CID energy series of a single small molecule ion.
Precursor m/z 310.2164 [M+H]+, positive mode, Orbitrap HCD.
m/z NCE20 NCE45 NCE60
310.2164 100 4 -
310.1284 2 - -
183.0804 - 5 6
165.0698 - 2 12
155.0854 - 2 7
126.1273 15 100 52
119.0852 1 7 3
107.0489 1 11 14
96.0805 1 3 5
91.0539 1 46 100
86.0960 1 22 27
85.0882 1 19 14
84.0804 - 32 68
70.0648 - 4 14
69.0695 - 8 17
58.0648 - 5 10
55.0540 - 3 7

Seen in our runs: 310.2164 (C21H28NO+) tops the low-energy scan, 91.0539 (C7H7+) tops the high-energy scan.
FRAGMENTS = 165.0698 C13H9+, 126.1273 C8H16N+, 107.0489 C7H7O+, 91.0539 C7H7+, 86.0960 C5H12N+, 85.0882 C5H11N+, 84.0804 C5H10N+, 70.0648 C4H8N+
FORMULA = C21H27NO
NAME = Benproperine
SMILES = CC(COc1ccccc1Cc1ccccc1)N1CCCCC1
